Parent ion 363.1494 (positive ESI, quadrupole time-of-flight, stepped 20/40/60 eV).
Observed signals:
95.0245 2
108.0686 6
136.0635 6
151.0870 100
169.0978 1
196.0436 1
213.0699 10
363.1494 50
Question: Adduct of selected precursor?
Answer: [M+H]+
Question: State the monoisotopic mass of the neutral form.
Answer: 362.1413
Question: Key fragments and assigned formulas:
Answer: 151.0870 C8H11N2O+; 136.0635 C7H8N2O+; 108.0686 C6H8N2+
Question: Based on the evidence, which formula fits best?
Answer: C17H22N4O3S
Question: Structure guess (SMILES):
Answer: CC(C)(C)c1cc(C(=O)N2CCC(c3ncc(C(=O)O)s3)CC2)[nH]n1
